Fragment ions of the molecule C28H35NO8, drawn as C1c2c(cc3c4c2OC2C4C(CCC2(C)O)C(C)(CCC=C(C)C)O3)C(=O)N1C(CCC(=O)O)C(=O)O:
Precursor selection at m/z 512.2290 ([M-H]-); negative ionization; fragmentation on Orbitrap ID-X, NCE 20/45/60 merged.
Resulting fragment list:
{59.0135 = 0.17, 158.0246 = 0.08, 164.0352 = 0.12, 176.0349 = 0.84, 177.0189 = 0.09, 186.0191 = 0.10, 187.0269 = 0.15, 188.0349 = 0.29, 190.0503 = 0.10, 218.0815 = 0.31, 232.0604 = 0.19, 244.0605 = 0.66, 245.0683 = 0.25, 256.0605 = 0.14, 262.0709 = 0.23, 270.0762 = 0.16, 382.2003 = 0.68, 450.2265 = 0.67, 468.2368 = 0.14, 512.2272 = 1.00}
